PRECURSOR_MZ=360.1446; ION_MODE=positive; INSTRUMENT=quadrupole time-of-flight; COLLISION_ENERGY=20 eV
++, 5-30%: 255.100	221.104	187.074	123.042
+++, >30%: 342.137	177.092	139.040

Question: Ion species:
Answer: [M+H]+
Question: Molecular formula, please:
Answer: C19H21NO6
Question: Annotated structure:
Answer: CCOc1cccc2c1OCC(C(=O)NCc1cc(C(=O)O)c(C)o1)C2
